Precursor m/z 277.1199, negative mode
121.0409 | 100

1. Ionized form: [M-H]-
2. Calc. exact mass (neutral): 278.1267
3. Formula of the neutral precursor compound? C14H18N2O4
4. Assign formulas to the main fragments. 121.0409 C6H5N2O-
5. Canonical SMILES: O=C(NCC(C(=O)O)C1CCOCC1)c1ccccn1
6. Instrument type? Bruker timsTOF Pro 2
7. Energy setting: 40 eV
8. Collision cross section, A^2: 181.2
